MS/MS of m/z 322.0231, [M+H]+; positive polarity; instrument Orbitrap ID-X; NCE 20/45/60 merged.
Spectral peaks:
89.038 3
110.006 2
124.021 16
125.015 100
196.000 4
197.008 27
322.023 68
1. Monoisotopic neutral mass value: 321.0161
2. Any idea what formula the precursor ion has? C14H13ClN3S2+
3. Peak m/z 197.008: C7H7N3S2+
4. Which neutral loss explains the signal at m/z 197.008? C7H6Cl
5. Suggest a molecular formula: C14H12ClN3S2
6. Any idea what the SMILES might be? Cn1c(SCc2ccccc2Cl)nnc1-c1cccs1
